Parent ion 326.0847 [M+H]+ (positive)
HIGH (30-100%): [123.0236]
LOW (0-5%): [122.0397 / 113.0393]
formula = C16H9F2N5O
groups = benzene ring; aryl fluoride
smiles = Fc1ccc(-c2nc(-c3cn(-c4ccc(F)cc4)nn3)no2)cc1
instrument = Orbitrap ID-X
collision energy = NCE 30%
